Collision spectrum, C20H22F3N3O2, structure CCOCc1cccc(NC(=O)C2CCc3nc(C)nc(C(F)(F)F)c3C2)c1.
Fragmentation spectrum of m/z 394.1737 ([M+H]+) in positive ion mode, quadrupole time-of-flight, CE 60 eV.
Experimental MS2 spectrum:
intense [> 30 %]: 195.0743	213.0647	215.0801 | moderate [5–30 %]: 77.0392	79.0546	91.0547	106.0657	118.0661	127.0360	154.0471	174.0537	200.0567
